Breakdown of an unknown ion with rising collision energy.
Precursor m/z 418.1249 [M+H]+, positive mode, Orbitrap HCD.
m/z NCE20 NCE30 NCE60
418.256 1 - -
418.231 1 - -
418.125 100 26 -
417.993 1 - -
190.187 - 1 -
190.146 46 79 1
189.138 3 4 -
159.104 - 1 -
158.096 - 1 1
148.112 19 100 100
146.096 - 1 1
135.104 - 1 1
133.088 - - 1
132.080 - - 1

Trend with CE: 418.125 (C20H24N3O3S2+) dominant early, 148.112 (C10H14N+) dominant late.
Formula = C20H23N3O3S2
Smiles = Cc1ccc(N2CCN(S(=O)(=O)c3cc(-c4cc(C)no4)cs3)CC2)c(C)c1
Name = 1-(2,4-DIMETHYLPHENYL)-4-{[4-(3-METHYL-1,2-OXAZOL-5-YL)THIOPHEN-2-YL]SULFONYL}PIPERAZINE
